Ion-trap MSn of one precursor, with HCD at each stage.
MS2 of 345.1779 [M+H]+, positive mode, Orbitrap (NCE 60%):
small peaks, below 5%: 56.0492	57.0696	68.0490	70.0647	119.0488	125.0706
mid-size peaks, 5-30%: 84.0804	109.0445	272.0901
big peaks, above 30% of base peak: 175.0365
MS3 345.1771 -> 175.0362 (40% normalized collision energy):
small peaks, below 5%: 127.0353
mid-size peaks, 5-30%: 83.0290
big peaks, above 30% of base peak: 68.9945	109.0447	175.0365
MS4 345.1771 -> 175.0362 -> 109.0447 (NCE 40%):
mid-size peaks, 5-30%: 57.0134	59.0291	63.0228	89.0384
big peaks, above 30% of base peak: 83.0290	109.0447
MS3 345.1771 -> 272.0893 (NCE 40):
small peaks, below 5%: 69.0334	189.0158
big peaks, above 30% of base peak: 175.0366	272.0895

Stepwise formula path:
C17H24F3N2O2+ -(C9H18N2O)-> C8H6F3O+
C17H24F3N2O2+ -(C4H11N)-> C13H13F3NO2+
Q: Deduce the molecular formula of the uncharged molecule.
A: C17H23F3N2O2
Q: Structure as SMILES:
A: C(C)(C)(C)NC(=O)C1CCN(Cc2ccc(OC(F)(F)F)cc2)C1
